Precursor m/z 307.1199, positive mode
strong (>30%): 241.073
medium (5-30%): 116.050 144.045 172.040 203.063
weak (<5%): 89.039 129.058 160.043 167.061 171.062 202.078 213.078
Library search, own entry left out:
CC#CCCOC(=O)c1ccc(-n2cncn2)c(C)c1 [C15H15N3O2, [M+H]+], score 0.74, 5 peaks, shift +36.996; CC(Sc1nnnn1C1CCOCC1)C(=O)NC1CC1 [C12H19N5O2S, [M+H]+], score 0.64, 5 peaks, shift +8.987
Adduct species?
[M+H-H2O]+
Neutral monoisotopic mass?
324.1222
Which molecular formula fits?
C17H16N4O3
Major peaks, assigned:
241.073 C12H9N4O2+; 172.040 C10H6NO2+; 144.045 C9H6NO+; 116.050 C8H6N+
Identify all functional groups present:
carboxylic acid, amide, benzene ring
2D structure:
O=C(O)C1C2C=CC(C2)C1C(=O)Nc1cccc(-n2ccnn2)c1
Instrument:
Bruker timsTOF Pro 2
Energy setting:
40 eV
Collision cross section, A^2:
177.2
